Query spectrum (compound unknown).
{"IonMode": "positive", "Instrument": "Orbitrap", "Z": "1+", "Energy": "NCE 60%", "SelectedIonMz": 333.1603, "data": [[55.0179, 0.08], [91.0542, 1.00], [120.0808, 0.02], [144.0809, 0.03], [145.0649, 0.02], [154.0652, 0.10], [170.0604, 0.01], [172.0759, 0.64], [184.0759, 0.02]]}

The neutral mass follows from [M+H]+ as 333.1603 - 1.0073 = 332.1530 Da.
26 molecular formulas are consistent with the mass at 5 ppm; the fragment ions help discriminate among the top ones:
C21H20N2O2 +1.6 ppm, 100%
C18H21FN2O3 -1.8 ppm, 100%
C11H18F2N8O2 +2.8 ppm, 61%
C11H21FN8OS -3.9 ppm, 61%
C16H21ClN6 +4.2 ppm, 61%
Fragment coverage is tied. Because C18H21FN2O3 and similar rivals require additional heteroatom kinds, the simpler C21H20N2O2 is chosen (+1.6 ppm; RDBE 13).
Candidate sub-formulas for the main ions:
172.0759 C11H10NO+, loss of C10H11NO
154.0652 C11H8N+, loss of C10H13NO2
144.0809 C10H10N+, loss of C11H11NO2
91.0542 C7H7+, loss of C14H14N2O2; benzyl/tropylium
55.0179 C3H3O+, loss of C18H18N2O
Substructure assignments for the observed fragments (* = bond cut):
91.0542 *Cc1ccccc1
With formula C21H20N2O2, the structure that explains the spectrum is CC(=O)Nc1cccc2ccc3c(c12)CN(Cc1ccccc1)CO3.
